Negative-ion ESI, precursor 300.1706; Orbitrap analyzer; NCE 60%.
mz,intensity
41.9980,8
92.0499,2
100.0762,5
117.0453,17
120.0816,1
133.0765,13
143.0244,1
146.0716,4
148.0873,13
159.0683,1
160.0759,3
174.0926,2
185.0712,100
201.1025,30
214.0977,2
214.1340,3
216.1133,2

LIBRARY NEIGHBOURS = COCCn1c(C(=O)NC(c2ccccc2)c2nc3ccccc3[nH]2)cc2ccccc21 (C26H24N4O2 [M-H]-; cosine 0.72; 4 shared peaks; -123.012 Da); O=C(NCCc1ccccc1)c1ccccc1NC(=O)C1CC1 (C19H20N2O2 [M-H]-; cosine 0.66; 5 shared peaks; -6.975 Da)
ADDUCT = [M-H]-
NEUTRAL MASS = 301.1790
FORMULA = C17H23N3O2
FRAGMENTS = 201.1025 C12H13N2O-, 185.0712 C11H9N2O-, 148.0873 C8H10N3-, 133.0765 C8H9N2-, 41.9980 CNO-
DIAGNOSTIC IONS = 41.9980 = cyanate
RDBE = 8
SMILES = CCCCC(=O)NN=C(C)c1cccc(NC(=O)C2CC2)c1
